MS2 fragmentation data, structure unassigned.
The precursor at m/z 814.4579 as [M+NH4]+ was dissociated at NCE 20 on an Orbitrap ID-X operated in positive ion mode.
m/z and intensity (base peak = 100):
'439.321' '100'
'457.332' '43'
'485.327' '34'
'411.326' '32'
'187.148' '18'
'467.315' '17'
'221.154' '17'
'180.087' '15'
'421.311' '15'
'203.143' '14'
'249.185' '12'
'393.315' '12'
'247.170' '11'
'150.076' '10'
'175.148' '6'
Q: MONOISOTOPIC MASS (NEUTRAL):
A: 796.4245
Q: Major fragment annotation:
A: 485.327 C30H45O5+; 457.332 C29H45O4+; 439.321 C29H43O3+; 411.326 C28H43O2+; 187.148 C14H19+
Q: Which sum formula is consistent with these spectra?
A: C41H64O15
Q: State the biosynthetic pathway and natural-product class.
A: Terpenoids > Triterpenoids > Oleanane triterpenoids
Q: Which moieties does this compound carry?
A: carboxylic acid, ester, alcohol, glycoside
Q: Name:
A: Dianchinenoside B
Q: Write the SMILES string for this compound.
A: CC1(C)CCC2(C(=O)OC3OC(CO)C(O)C(O)C3O)C(O)CC3(C)C(=CCC4C5(C)CCC(OC6OCC(O)C(O)C6O)C(C)(C(=O)O)C5CCC43C)C2C1
